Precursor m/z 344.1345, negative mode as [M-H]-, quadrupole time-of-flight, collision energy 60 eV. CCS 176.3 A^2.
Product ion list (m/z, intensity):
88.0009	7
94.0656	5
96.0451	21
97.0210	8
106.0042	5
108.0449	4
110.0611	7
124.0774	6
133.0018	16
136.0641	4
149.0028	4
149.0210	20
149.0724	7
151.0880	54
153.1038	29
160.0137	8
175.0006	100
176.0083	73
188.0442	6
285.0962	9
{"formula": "C14H18F3N5O2", "groups": "lactam; urea; piperidine; pyrazole; trifluoromethyl", "smiles": "CN1CC2C(CCCN2C(=O)Nc2cnn(C)c2C(F)(F)F)C1=O"}
